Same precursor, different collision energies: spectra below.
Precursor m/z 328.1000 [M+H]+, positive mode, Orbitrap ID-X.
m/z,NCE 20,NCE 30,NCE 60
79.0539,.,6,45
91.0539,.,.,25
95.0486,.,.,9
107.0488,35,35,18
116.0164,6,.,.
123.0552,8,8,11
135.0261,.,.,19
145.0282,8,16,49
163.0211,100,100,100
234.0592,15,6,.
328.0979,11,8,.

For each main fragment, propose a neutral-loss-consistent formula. 234.0592 C12H12NO2S+, 163.0211 C9H7OS+, 145.0282 C9H5O2+, 135.0261 C8H7S+, 107.0488 C7H7O+, 91.0539 C7H7+, 79.0539 C6H7+
Give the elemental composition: C18H17NO3S
Propose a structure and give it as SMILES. CC(Oc1ccccc1)C(=O)NCc1ccc(-c2ccsc2)o1
